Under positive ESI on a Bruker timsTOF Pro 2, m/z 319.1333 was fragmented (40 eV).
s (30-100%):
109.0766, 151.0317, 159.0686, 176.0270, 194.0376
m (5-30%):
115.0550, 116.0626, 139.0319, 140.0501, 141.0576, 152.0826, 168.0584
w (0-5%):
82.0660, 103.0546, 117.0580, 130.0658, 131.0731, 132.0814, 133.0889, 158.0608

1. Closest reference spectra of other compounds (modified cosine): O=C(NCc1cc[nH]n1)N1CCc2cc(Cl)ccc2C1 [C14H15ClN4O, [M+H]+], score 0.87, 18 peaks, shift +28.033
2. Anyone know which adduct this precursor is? [M+H]+
3. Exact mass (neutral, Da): 318.1247
4. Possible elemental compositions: C18H19FO4 (-2.2 ppm), C16H19ClN4O (+4.0 ppm), C15H19N4O2P (+4.6 ppm); 54 CHNOPSFCl formulas within 10 ppm
5. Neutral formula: C16H19ClN4O
6. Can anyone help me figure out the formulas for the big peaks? 194.0376 C10H9ClNO+; 176.0270 C10H7ClN+; 109.0766 C6H9N2+
7. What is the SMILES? Cn1nccc1CCNC(=O)N1CCc2cc(Cl)ccc2C1
